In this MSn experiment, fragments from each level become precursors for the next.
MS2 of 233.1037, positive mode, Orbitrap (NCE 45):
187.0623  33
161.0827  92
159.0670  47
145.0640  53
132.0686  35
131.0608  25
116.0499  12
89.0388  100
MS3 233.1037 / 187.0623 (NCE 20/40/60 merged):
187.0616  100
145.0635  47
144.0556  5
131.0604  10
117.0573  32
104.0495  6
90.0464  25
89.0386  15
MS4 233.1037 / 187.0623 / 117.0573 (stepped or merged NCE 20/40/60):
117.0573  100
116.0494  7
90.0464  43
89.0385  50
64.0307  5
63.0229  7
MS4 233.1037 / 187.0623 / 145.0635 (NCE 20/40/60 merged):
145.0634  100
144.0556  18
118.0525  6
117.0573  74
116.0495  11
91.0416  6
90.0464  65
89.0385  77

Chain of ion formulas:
C11H13N4O2+, minus C2H6O gives C9H7N4O+, minus CNO gives C8H7N3+
Note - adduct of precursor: [M+H]+
Which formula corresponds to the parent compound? C11H12N4O2
Structure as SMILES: c1cccc2cnnc(NNC(=O)OCC)c12
Compound: todralazine
